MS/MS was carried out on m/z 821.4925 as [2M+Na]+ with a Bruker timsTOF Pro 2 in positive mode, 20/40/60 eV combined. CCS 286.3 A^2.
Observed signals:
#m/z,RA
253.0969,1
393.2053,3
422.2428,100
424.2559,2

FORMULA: C23H33N3O3
GROUPS: urea; benzene ring; indole; piperidine
SMILES: C1(OC2CCCC2)CCN(C(=O)NCCc2c[nH]c3cccc(OCC)c23)CC1
